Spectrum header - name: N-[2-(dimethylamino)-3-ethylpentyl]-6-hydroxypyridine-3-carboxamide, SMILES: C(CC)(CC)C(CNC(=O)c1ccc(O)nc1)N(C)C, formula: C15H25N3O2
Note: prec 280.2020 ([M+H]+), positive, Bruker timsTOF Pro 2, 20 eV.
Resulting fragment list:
m/z (Th),norm. int.
97.102,3
114.129,7
122.024,60
139.051,14
151.051,24
235.145,100
280.203,53
